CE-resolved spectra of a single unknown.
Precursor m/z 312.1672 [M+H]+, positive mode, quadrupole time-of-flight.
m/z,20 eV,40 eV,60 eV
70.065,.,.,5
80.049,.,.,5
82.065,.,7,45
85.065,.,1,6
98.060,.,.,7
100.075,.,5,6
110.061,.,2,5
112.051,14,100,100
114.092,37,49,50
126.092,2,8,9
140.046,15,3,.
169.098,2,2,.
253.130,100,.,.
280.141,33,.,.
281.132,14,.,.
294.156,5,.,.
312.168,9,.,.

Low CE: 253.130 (C11H17N4O3+) most intense. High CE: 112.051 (C4H6N3O+) most intense.
Annotated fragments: 280.141 C12H18N5O3+; 253.130 C11H17N4O3+; 140.046 C5H6N3O2+; 114.092 C6H12NO+; 112.051 C4H6N3O+; 82.065 C5H8N+
Formula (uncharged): C13H21N5O4
Candidate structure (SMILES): n1cn(C)c(=O)n1CC(=O)N1CCCC1(COC)C(=O)NC
